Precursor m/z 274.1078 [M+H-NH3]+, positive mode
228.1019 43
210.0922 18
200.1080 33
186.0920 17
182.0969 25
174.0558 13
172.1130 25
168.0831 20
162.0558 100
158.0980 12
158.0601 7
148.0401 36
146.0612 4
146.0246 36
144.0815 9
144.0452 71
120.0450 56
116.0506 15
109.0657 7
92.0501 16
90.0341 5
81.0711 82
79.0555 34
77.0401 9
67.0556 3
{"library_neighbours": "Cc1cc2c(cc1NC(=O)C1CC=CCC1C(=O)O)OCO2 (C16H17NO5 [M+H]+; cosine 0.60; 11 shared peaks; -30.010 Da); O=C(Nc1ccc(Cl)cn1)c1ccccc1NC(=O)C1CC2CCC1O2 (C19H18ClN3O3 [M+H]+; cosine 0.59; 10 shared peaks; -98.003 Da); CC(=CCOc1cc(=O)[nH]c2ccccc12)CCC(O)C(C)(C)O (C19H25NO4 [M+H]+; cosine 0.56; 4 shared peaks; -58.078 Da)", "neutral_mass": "290.1267", "formula": "C15H18N2O4", "fragments": "228.1019 C14H14NO2+; 162.0558 C9H8NO2+; 144.0452 C9H6NO+; 120.0450 C7H6NO+; 81.0711 C6H9+", "neutral_losses": "CH2O2 (formic acid (or H2O + CO)) to 228.1019", "smiles": "N(C(=O)CC1(C(=O)O)CCCC1)c1ccccc1C(N)=O", "instrument": "Bruker timsTOF Pro 2", "collision_energy": "40 eV", "ccs": "160.6"}
